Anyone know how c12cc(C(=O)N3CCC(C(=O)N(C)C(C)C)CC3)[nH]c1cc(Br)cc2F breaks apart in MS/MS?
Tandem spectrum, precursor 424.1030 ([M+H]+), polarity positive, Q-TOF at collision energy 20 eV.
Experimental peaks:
74.097: 61
112.076: 51
168.139: 36
185.166: 295
211.145: 1000
323.019: 51
351.014: 86
424.103: 538
Ion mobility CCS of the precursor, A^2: 194.8
